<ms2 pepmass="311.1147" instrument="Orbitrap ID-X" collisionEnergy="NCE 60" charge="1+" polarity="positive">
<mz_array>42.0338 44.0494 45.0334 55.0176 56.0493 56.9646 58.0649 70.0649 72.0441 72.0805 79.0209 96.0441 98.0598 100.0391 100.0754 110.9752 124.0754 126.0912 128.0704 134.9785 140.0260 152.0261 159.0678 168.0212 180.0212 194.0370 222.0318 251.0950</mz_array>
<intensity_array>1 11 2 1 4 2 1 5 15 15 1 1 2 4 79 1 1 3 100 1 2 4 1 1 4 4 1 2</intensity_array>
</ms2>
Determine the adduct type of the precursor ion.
[M+H]+
Based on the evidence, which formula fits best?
C15H19ClN2O3
Detected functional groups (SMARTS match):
amide; lactam; benzene ring; morpholine; aryl chloride
Annotated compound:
N-(3-chloro-4-methylphenyl)-2-(4-ethyl-3-oxomorpholin-2-yl)acetamide
Structure, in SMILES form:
CCN1CCOC(CC(=O)Nc2ccc(C)c(Cl)c2)C1=O
